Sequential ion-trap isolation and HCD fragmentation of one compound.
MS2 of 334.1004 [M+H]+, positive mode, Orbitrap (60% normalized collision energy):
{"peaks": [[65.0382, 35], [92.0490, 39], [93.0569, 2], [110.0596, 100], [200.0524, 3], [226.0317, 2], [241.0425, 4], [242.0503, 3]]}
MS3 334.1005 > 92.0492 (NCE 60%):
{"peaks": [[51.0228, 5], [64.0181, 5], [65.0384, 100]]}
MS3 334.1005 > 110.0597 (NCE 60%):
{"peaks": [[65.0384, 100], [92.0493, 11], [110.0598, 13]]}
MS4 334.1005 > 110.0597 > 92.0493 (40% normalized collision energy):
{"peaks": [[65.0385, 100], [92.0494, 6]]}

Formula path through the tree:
C19H16N3OS+ -(C13H10N2OS)-> C6H6N+
FORMULA	C19H15N3OS
NAME	7-(4-METHYLPHENYL)-3-[(PYRIDIN-2-YL)METHYL]-3H,4H-THIENO[3,2-D]PYRIMIDIN-4-ONE
SMILES	Cc1ccc(-c2csc3c(=O)n(Cc4ccccn4)cnc23)cc1
